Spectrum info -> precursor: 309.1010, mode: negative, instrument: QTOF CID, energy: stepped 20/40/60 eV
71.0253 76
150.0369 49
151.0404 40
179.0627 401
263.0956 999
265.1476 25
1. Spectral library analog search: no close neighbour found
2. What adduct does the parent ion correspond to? [M+HCOO]-
3. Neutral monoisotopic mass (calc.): 264.1023
4. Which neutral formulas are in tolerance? C12H13FN4O2 (+2.1 ppm), C6H15F3N4O4 (-6.6 ppm), C11H17FO6 (+7.1 ppm); 20 CHNOPSFCl formulas within 10 ppm
5. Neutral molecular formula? C12H13FN4O2
6. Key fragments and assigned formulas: 263.0956 C12H12FN4O2-; 179.0627 C9H8FN2O-; 150.0369 C8H5FNO-; 71.0253 C2H3N2O-
7. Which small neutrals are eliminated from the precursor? CH2O2 (formic acid from the adduct) to 263.0956
8. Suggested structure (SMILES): Cc1noc(CNC(=O)NCc2ccc(F)cc2)n1
9. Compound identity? 1-[(4-fluorophenyl)methyl]-3-[(3-methyl-1,2,4-oxadiazol-5-yl)methyl]urea
